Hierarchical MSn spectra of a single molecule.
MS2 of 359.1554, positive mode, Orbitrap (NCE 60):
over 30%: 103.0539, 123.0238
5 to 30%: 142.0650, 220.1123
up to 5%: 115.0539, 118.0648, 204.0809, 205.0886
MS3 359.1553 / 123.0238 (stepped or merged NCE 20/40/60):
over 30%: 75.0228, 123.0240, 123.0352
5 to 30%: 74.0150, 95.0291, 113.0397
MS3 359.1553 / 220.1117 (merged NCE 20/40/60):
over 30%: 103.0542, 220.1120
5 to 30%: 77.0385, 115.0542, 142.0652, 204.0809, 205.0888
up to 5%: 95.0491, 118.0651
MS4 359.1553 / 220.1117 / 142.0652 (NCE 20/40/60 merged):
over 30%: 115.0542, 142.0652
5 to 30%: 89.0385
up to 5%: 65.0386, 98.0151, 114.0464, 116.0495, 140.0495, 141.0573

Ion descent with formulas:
C23H20FN2O+, minus C16H16N2 gives C7H4FO+
C23H20FN2O+, minus C7H6FNO gives C16H14N+, minus C6H6 gives C10H8N+
Adduct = [M+H]+
Formula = C23H19FN2O
Smiles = O=C(NCC(c1ccccc1)c1c[nH]c2ccccc12)c1ccccc1F
Name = 2-fluoro-N-[2-(1H-indol-3-yl)-2-phenylethyl]benzamide
